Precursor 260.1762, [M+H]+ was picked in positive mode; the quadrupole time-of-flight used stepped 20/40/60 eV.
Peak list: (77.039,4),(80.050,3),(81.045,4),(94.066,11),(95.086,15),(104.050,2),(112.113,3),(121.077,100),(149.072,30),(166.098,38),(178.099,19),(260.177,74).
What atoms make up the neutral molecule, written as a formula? C15H21N3O. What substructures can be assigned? amide; pyrazole. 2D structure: c12cn[nH]c1CC(C(=O)NCCC1=CCCC1)CC2.
